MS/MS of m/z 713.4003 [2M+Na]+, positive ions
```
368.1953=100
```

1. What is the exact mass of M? 345.2052
2. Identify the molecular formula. C19H27N3O3
3. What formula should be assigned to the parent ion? C38H54N6NaO6+
4. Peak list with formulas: 368.1953 C19H27N3NaO3+
5. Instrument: Bruker timsTOF Pro 2
6. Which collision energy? 20 eV
7. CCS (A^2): 259.9
